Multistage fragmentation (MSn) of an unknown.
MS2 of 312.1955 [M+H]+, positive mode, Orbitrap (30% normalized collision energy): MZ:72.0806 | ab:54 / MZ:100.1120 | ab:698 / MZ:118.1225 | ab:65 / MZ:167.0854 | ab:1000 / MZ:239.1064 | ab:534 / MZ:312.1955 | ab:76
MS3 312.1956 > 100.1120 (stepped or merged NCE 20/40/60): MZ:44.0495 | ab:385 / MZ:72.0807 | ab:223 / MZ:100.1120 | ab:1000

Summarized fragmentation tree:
C20H26NO2+ -(C14H12O2)-> C6H14N+
What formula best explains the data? C20H25NO2
Translate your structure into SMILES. CCN(CC)CCOC(=O)C(c1ccccc1)c1ccccc1
Give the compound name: adiphenine
